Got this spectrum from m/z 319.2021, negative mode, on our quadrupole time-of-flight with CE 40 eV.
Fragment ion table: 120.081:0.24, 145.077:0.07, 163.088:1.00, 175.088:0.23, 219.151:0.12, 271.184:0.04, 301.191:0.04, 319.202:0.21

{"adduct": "[M-H]-", "formula": "C18H28N2O3", "smiles": "O1CCC(O)(C(C)(C)CNC(=O)c2cc3c([nH]2)CCCC3)CC1", "name": "N-[2-(4-hydroxyoxan-4-yl)-2-methylpropyl]-4,5,6,7-tetrahydro-1H-indole-2-carboxamide"}
